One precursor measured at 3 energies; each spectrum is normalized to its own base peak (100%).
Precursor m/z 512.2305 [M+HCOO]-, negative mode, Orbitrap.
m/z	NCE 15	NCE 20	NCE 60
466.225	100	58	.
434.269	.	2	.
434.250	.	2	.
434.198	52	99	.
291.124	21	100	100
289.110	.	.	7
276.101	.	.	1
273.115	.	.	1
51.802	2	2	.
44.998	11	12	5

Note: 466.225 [C28H28N5O2-] is the top peak at low CE, replaced by 291.124 [C17H15N4O-] once the energy is high.
Empirical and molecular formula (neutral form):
C28H29N5O2
Connectivity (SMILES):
COc1nc2c(c(C)nn2-c2ccccc2)c(C)c1CCC(=O)NCCc1c[nH]c2ccccc12
Which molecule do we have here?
N-[2-(1H-INDOL-3-YL)ETHYL]-3-{6-METHOXY-3,4-DIMETHYL-1-PHENYL-1H-PYRAZOLO[3,4-B]PYRIDIN-5-YL}PROPANAMIDE
